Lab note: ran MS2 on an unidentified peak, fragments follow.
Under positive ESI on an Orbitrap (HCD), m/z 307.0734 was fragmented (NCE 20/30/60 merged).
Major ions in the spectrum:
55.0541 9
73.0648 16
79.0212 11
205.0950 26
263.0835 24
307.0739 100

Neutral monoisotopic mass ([M+Na]+): 307.0734 - 22.9892 = 284.0842 Da
5 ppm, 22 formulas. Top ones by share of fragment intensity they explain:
C9H17FN2O5S -0.1 ppm, 100%
C11H14FN4O2P +1.2 ppm, 87%
C12H16N2O4S +3.9 ppm, 100%
Equal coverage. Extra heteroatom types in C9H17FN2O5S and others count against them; C12H16N2O4S stands (+3.9 ppm, RDBE 6).
Which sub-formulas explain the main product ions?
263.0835 C11H16N2NaO2S+, loss of carbon dioxide (CO2)
73.0648 C4H9O+, loss of C8H7N2NaO3S
55.0541 C4H7+, loss of C8H9N2NaO4S
Rough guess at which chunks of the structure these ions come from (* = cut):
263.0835 *c1csc(CCNC(=O)C2CCCCO2)n1
73.0648 *CCCCO*
55.0541 *CCCC*
This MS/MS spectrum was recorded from O=C(O)c1csc(CCNC(=O)C2CCCCO2)n1, which has the formula C12H16N2O4S.
WARNING: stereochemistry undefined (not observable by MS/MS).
